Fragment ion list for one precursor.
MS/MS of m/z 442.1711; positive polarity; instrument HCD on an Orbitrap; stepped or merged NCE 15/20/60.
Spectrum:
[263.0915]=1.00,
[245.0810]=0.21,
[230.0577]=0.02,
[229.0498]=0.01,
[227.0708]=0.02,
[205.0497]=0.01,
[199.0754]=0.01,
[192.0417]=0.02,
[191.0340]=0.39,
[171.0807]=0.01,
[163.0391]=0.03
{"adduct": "[M+NH4]+", "neutral_mass": "424.1369", "precursor_ion": "C20H28NO10+", "fragments": "263.0915 C14H15O5+, 245.0810 C14H13O4+, 191.0340 C10H7O4+", "formula": "C20H24O10", "rdbe": "9", "class": "Coumarin glycosides", "np_class": "Shikimates and Phenylpropanoids > Coumarins", "groups": "alcohol; glycoside; benzene ring", "name": "Rutarin", "smiles": "CC(C)(O)C1Cc2cc3ccc(=O)oc3c(OC3OC(CO)C(O)C(O)C3O)c2O1"}
